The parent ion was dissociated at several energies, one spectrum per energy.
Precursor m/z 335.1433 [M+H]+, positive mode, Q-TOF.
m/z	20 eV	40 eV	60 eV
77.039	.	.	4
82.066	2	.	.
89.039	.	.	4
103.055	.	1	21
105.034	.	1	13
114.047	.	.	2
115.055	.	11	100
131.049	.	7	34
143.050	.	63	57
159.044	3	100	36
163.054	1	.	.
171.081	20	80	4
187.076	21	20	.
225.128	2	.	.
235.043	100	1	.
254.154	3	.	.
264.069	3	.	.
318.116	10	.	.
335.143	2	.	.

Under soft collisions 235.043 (C12H11O3S+) leads; under hard collisions 115.055 (C9H7+) leads.
FORMULA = C17H22N2O3S
SMILES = CCOc1ccc(S(=O)(=O)NCC(N)C2CC2)c2ccccc12
